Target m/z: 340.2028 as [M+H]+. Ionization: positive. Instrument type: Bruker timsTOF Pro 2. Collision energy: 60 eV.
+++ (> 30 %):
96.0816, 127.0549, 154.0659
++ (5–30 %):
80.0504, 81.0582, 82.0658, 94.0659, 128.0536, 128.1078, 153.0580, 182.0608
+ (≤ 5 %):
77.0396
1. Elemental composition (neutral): C20H25N3O2
2. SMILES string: COC1CC(CN(C)C(=O)c2cncc(-c3ccccc3)c2)N(C)C1
